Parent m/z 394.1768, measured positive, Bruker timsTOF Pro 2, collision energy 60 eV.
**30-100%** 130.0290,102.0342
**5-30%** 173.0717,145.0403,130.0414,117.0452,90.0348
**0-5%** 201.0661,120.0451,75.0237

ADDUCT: [M+H]+
FORMULA: C22H23N3O4
SMILES: CCc1cccc(C)c1NC(=O)COC(=O)c1nn(CC)c(=O)c2ccccc12
NAME: [(2-ethyl-6-methylphenyl)carbamoyl]methyl 3-ethyl-4-oxo-3,4-dihydrophthalazine-1-carboxylate
